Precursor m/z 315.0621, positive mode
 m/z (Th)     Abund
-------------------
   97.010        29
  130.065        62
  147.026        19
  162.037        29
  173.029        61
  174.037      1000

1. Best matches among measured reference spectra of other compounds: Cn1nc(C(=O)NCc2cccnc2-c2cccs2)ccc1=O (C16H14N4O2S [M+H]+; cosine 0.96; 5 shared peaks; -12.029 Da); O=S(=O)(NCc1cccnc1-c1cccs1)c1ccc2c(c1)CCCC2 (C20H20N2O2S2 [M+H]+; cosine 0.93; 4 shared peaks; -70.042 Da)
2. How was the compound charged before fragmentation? [M+H]+
3. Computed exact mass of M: 314.0548
4. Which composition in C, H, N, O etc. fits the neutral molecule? C16H14N2OS2
5. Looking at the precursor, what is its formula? C16H15N2OS2+
6. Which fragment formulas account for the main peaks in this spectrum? 174.037 C10H8NS+; 173.029 C10H7NS+
7. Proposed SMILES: O=C(Cc1cccs1)NCc1cccnc1-c1ccsc1
8. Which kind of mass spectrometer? Orbitrap ID-X
9. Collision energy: 45% (normalized)
